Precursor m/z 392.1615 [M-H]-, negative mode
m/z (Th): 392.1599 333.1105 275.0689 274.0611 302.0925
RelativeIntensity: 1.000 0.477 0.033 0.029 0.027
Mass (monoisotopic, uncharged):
393.1689
Formula:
C22H23N3O4
How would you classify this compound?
Diazanaphthalenes / Benzodiazines
Identify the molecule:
Erlotinib
Deduced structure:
C#Cc1cccc(Nc2ncnc3cc(OCCOC)c(OCCOC)cc23)c1
Instrument:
Orbitrap ID-X
Which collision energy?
20% (normalized)
